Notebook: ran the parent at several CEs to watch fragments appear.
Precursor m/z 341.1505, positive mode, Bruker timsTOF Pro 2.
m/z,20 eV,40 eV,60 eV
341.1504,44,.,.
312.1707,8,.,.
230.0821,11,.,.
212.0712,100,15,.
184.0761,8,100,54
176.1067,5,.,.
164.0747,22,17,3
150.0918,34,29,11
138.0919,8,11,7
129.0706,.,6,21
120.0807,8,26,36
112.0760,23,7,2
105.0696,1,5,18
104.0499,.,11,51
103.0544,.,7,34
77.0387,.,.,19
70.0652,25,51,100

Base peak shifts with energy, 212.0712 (C13H10NO2+) first, then 70.0652 (C4H8N+) at the top of the ramp.
1. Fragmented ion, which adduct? [M+H]+
2. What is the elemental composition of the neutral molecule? C19H20N2O4
3. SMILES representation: CC(=O)N1CCC(OC(=O)c2nc(-c3ccccc3)oc2C2CC2)C1
